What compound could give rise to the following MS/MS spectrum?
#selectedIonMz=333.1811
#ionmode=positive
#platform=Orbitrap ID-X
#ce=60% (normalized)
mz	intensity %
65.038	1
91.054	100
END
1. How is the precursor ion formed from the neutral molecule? [M+H]+
2. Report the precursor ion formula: C18H25N2O4+
3. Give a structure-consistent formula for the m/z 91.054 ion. C7H7+
4. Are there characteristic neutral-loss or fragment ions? 91.054 = benzyl/tropylium
5. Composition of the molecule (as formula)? C18H24N2O4
6. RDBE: 8
7. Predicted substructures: carboxylic acid, tertiary amine, carbamate, benzene ring, piperazine, pyrrolidine
8. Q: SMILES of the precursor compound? C(c1ccccc1)N1C2CC(C1C(=O)O)N(C(=O)OC(C)(C)C)C2
